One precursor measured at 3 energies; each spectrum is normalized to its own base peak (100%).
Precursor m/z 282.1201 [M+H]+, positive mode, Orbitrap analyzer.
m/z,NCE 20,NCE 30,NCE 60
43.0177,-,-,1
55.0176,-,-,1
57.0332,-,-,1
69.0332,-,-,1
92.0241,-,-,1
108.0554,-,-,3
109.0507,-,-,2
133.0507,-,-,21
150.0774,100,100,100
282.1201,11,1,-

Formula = C11H15N5O4
Class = Nucleosides, nucleotides, and analogues / Purine nucleosides
Smiles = C(O)C1OC(n2cnc3c(N)nc(C)nc32)C(O)C1O
Name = 2-Methyladenosine
